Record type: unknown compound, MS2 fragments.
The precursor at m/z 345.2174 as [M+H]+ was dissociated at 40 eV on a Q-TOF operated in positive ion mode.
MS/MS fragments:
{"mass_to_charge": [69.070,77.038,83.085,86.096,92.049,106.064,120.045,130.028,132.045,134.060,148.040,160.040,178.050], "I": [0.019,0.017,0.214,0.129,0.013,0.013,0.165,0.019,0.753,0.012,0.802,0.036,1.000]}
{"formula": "C20H28N2O3", "smiles": "O=C(COC1CCCCC1)Nc1ccccc1C(=O)NC1CCCC1"}
